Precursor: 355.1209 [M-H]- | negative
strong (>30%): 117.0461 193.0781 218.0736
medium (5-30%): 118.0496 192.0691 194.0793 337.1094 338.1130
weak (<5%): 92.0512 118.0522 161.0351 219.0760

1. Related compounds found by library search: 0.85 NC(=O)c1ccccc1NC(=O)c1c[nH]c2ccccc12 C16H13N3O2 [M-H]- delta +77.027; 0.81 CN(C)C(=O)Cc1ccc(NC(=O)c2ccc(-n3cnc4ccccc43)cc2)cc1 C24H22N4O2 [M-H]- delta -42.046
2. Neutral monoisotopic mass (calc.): 356.1273
3. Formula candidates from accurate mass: C15H21ClF4N2O (+0.9 ppm), C12H25ClN4O4S (-0.9 ppm), C9H19F2N8O3P (-1.1 ppm), C21H16N4O2 (+2.4 ppm), C18H20ClF3N2 (+4.1 ppm); 84 CHNOPSFCl formulas within 10 ppm
4. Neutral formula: C21H16N4O2
5. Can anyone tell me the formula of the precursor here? C21H15N4O2-
6. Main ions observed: 337.1094 C21H13N4O-, 218.0736 C14H8N3-, 193.0781 C13H9N2-, 192.0691 C13H8N2-, 117.0461 C7H5N2-, 92.0512 C6H6N-
7. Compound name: 4-(1H-1,3-benzodiazol-1-yl)-N-(2-carbamoylphenyl)benzamide
8. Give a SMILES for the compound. NC(=O)c1ccccc1NC(=O)c1ccc(-n2cnc3ccccc32)cc1
9. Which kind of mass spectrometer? Bruker timsTOF Pro 2
10. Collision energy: 60 eV
11. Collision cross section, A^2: 192.0
